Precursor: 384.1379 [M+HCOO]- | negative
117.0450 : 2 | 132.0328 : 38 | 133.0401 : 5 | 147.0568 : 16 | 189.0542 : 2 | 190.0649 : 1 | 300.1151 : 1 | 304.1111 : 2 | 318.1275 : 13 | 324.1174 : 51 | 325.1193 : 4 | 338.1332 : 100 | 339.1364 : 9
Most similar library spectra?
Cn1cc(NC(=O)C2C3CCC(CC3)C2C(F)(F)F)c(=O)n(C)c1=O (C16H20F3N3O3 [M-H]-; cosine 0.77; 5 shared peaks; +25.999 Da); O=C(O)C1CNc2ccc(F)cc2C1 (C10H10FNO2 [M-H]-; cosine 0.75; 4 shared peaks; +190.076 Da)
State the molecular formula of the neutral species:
C16H19F2N3O3
Contained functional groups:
amide, alcohol, methoxy, pyridine, pyrazole
Give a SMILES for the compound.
COc1cccn2ncc(C(=O)NCC3(O)CCC(F)(F)CC3)c12
Which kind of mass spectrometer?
Bruker timsTOF Pro 2
Collision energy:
20/40/60 eV combined
CCS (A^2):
185.2
